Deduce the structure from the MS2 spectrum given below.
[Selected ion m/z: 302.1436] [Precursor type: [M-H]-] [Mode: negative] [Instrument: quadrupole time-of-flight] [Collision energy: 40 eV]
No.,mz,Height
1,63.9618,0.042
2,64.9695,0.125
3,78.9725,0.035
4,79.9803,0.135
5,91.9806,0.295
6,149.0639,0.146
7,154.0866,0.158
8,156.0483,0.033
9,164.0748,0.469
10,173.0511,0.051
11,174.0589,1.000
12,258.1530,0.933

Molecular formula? C14H25NO4S
Deduced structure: CC(C)(C)CCS(=O)(=O)N1CCC2(C(=O)O)CCCC12
